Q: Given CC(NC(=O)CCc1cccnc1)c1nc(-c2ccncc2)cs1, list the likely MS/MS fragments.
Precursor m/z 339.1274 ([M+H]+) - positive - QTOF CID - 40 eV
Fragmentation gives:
189.0491 100 C10H9N2S+
106.0663 24 C7H8N+
206.0755 14 C10H12N3S+
163.0335 13 C8H7N2S+
136.0223 12
134.0611 10 C8H8NO+
191.0454 7
151.0866 4 C8H11N2O+
92.0501 4 C6H6N+
Ion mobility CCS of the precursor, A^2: 173.9
